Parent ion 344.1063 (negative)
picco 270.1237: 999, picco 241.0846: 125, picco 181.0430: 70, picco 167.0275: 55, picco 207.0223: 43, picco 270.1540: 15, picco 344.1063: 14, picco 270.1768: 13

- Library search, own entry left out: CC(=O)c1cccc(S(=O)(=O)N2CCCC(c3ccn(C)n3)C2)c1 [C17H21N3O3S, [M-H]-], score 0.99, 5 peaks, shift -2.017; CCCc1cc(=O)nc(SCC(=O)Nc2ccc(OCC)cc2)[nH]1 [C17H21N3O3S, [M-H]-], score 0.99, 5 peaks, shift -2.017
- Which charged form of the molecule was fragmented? [M-H]-
- Neutral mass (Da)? 345.1147
- Neutral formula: C17H19N3O3S
- Which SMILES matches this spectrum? CCOc1ccc(NC(=O)CSc2nc(=O)c3c([nH]2)CCC3)cc1
- MS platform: Orbitrap ID-X
- CE: NCE 30
